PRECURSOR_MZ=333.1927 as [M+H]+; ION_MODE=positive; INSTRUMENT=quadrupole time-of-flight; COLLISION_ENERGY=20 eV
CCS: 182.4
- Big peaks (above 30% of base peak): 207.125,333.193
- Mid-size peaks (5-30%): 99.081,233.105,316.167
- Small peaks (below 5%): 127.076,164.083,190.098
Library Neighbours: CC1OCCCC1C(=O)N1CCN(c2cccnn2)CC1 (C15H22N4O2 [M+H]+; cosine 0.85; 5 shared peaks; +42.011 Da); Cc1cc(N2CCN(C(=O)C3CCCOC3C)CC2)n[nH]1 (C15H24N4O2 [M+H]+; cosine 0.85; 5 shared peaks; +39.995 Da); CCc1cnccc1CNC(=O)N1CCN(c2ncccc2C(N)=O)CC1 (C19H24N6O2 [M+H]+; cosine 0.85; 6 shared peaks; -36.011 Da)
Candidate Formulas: C17H24N4O3 (+1.8 ppm), C15H29N2O4P (-3.2 ppm), C17H27ClF2N2 (+7.0 ppm), C14H25F5N2O (-9.9 ppm); 26 CHNOPSFCl formulas within 10 ppm
Formula: C17H24N4O3
Neutral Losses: H3N (ammonia) to 316.167
Rdbe: 8
Smiles: CC1OCCCC1C(=O)N1CCN(c2ccc(C(N)=O)cn2)CC1
